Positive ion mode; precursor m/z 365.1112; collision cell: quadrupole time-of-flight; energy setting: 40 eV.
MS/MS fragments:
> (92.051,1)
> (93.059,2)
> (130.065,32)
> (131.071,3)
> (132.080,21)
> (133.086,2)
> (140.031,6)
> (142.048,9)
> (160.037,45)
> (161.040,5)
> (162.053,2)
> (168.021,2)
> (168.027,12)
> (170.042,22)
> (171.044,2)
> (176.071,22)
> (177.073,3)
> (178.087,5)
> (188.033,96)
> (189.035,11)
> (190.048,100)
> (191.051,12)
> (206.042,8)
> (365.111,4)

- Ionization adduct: [M+H]+
- Possible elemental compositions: C11H24O11S (0.0 ppm), C18H15F3N2O3 (+1.2 ppm), C20H16N2O5 (-5.5 ppm), C12H20ClF3N2O5 (+7.2 ppm); 132 CHNOPSFCl formulas within 10 ppm
- State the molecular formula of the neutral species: C18H15F3N2O3
- Write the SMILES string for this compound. Cc1nc(C(F)(F)F)ccc1C(=O)N1Cc2ccccc2CC1C(=O)O
